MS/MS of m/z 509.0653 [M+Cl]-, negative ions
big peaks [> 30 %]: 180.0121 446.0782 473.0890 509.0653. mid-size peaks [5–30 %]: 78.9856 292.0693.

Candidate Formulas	C22H29Cl2O3PS (+1.5 ppm), C19H22Cl2F2N6S (-2.7 ppm), C13H21Cl2F5N6O3 (-2.8 ppm), C22H17F3N4O3S (-3.1 ppm), C13H29Cl2FN4O5S2 (+3.9 ppm); 228 CHNOPSFCl formulas within 5 ppm
Formula	C22H17F3N4O3S
Fragments	473.0890 C22H16F3N4O3S-, 446.0782 C21H15F3N3O3S-, 180.0121 C8H6NO2S-
Instrument	Orbitrap ID-X
Collision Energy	NCE 15%
